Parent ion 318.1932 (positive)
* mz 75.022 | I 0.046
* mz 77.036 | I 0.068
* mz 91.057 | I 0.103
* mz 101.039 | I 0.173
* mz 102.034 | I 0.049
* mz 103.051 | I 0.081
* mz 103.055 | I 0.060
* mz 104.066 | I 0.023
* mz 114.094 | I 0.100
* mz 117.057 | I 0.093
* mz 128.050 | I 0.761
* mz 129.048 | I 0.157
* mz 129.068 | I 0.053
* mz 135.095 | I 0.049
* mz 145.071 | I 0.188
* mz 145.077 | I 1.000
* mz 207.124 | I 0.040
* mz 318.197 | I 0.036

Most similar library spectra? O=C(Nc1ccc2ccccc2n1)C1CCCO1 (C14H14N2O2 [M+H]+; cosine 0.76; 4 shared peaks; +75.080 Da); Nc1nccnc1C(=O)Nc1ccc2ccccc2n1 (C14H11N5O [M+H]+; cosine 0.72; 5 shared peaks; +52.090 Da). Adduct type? [M+H]+. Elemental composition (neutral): C16H23N5O2. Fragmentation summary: 117.057 C8H7N+, 103.055 C8H7+, 101.039 C8H5+. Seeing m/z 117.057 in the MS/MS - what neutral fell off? C8H17N4O2. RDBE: 8. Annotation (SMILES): COC1(CNC(C)c2ccc(-n3cnnn3)cc2)CCOCC1. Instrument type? Bruker timsTOF Pro 2. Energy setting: stepped 20/40/60 eV. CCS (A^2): 184.8.
